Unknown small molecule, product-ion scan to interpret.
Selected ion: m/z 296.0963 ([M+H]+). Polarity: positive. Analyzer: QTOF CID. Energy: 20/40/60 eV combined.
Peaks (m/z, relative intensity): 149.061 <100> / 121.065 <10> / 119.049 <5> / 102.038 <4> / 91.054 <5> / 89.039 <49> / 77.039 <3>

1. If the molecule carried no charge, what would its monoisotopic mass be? 295.0878
2. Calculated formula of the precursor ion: C14H18NO4S+
3. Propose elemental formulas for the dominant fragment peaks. 149.061 C9H9O2+; 121.065 C8H9O+; 119.049 C8H7O+; 102.038 C4H8NS+; 91.054 C7H7+; 89.039 C7H5+; 77.039 C6H5+
4. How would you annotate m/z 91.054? C7H7+
5. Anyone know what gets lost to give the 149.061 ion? C5H9NO2S
6. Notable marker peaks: 91.054 = benzyl/tropylium, 77.039 = phenyl
7. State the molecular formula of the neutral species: C14H17NO4S
8. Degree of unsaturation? 7
9. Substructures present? carboxylic acid; amide; methoxy; thioether; benzene ring
10. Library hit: 3-[3-(methoxymethyl)benzamido]thiolane-3-carboxylic acid
11. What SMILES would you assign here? COCc1cccc(C(=O)NC2(C(=O)O)CCSC2)c1
